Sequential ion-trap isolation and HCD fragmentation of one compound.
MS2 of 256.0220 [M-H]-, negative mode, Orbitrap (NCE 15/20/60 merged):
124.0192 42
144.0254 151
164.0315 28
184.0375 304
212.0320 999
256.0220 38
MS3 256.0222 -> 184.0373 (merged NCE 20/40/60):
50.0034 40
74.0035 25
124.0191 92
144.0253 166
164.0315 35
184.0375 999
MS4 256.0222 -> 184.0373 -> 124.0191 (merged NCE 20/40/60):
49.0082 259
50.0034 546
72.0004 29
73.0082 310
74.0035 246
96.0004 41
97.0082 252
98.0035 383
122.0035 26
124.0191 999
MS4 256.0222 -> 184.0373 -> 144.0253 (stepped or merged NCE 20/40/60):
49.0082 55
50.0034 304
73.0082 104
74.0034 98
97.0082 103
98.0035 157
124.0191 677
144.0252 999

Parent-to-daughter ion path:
C11H5F3NO3- -(C2O3)-> C9H5F3N- -(F3H3)-> C9H2N-
C11H5F3NO3- -(C2O3)-> C9H5F3N- -(F2H2)-> C9H3FN-
formula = C11H6F3NO3
smiles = O=C(O)c1ncoc1-c1cccc(C(F)(F)F)c1
